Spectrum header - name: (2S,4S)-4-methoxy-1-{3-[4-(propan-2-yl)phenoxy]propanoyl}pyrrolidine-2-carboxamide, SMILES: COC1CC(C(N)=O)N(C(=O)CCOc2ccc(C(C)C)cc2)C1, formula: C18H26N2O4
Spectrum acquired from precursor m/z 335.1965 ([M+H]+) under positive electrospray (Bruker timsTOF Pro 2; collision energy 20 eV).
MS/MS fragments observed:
high, >30%:
100.076 290.172
mid, 5-30%:
149.057
low, <5%:
154.085 191.106 291.180 318.176
